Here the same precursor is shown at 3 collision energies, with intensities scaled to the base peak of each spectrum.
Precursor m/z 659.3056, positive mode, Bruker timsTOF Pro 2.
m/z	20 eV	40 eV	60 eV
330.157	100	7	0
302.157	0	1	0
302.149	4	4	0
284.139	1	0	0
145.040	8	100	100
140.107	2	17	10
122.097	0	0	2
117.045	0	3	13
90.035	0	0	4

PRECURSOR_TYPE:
[2M+H]+
What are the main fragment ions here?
330.157 C16H20N5O3+, 140.107 C8H14NO+
Formula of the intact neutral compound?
C16H19N5O3
Suggested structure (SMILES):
c1(C(=O)N2CCCCC2CCC(=O)O)cccc(-n2cnnn2)c1
Q: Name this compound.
3-{1-[3-(1H-1,2,3,4-tetrazol-1-yl)benzoyl]piperidin-2-yl}propanoic acid
